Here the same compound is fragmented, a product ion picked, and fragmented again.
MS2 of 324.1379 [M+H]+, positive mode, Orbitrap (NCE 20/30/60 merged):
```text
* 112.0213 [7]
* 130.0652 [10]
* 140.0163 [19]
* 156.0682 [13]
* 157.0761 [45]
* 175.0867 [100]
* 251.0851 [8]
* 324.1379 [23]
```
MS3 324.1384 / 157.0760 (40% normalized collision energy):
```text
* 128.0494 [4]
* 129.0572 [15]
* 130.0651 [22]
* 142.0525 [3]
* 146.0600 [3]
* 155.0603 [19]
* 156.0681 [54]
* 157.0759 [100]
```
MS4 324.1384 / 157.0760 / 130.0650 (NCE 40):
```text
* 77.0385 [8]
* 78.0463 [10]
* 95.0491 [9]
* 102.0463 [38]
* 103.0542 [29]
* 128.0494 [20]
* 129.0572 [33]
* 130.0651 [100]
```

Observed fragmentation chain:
C15H22N3O3S+, minus C5H13NO3S gives C10H9N2+, minus CHN gives C9H8N+
Question: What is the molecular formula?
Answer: C15H21N3O3S
Question: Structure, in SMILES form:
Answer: CS(=O)(=O)C1CCN(C(=O)c2cccnc2N2CCCC2)C1
